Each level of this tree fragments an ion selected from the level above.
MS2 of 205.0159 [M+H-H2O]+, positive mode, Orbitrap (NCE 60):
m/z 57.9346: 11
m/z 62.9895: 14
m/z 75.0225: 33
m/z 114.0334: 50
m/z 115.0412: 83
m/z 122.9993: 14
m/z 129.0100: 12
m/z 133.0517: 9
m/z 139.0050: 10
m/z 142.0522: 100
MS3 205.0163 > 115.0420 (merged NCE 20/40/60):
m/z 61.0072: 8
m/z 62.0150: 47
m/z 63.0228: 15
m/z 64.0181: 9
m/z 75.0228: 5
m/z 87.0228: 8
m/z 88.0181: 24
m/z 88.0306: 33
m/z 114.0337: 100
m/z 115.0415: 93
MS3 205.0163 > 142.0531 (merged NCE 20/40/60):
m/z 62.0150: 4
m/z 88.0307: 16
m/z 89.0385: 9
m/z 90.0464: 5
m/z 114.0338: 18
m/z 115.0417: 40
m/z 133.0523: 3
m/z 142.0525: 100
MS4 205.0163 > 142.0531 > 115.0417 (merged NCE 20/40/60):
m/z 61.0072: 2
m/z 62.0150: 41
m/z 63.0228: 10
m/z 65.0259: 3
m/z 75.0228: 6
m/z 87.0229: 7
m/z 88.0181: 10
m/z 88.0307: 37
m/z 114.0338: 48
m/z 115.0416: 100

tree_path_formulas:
C10H6ClN2O+ -(CClO)-> C9H6N2+ -(CHN)-> C8H5N+
Formula	C10H7ClN2O2
Smiles	Clc1ccccc1-n1ccc(C(=O)O)n1
Name	1-(2-chlorophenyl)-1H-pyrazole-3-carboxylic acid
